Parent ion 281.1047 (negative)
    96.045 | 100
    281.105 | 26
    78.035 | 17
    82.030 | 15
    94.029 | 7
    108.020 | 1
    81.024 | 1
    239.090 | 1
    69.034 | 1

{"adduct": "[M-H]-", "candidate_formulas": "C15H14N4O2 (+1.1 ppm), C12H23FO2S2 (-1.3 ppm), C12H15FN4O3 (-3.0 ppm), C10H15ClN8 (+4.1 ppm); 27 CHNOPSFCl formulas within 10 ppm", "formula": "C15H14N4O2", "smiles": "C(C(=O)Nc1ccnn1-c1ccccc1)c1cc(C)on1", "name": "2-(5-methyl-1,2-oxazol-3-yl)-N-(1-phenyl-1H-pyrazol-5-yl)acetamide", "instrument": "Bruker timsTOF Pro 2", "collision_energy": "stepped 20/40/60 eV", "ccs": "165.9"}
